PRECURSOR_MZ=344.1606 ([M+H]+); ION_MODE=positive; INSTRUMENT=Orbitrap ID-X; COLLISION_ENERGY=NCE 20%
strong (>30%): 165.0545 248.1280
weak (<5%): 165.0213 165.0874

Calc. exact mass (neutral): 343.1532
What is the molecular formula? C18H21N3O4
Sum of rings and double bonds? 10
Detected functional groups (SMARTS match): amide; methoxy; benzene ring; piperidine
Annotated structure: COc1cccc(C(=O)N2CCCC(Oc3cccnn3)C2)c1OC
